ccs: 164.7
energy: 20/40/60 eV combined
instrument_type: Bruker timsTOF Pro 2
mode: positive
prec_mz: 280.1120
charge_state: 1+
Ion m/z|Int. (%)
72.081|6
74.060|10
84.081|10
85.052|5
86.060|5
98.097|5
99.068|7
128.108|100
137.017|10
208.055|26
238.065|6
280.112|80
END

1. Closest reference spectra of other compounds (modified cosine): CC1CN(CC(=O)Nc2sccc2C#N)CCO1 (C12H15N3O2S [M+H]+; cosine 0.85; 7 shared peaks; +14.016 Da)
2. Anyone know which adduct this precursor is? [M+H]+
3. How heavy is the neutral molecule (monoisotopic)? 279.1041
4. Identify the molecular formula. C13H17N3O2S
5. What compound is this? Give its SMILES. CCC1CN(CC(=O)Nc2sccc2C#N)CCO1
